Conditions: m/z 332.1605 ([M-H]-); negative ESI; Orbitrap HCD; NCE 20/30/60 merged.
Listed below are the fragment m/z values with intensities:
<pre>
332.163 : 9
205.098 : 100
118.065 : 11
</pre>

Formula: C17H23N3O4
Smiles: COC(=O)N1CCc2ccc(NC(=O)NC3CCOCC3)cc2C1
